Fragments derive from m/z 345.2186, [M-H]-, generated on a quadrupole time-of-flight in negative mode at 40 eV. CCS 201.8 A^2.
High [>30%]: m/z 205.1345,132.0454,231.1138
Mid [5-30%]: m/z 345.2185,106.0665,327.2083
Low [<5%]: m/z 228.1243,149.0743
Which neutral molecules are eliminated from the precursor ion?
H2O (water) to 327.2083
Assigned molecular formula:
C20H30N2O3
Proposed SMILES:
CCC(C)NC(=O)c1ccc(NC(=O)CCC2CCCCO2)c(C)c1
